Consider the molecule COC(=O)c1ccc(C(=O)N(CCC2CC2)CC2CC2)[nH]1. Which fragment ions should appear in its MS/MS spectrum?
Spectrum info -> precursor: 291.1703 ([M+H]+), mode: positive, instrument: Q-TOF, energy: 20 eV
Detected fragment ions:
#1 84.081 = 127 <C5H10N+>
#2 120.008 = 91 <C6H2NO2+>
#3 152.035 = 145 <C7H6NO3+>
#4 181.061 = 114 <C8H9N2O3+>
#5 203.082 = 116 <C11H11N2O2+>
#6 205.098 = 154 <C11H13N2O2+>
#7 259.145 = 1000 <C15H19N2O2+>
#8 291.171 = 97 <C16H23N2O3+>
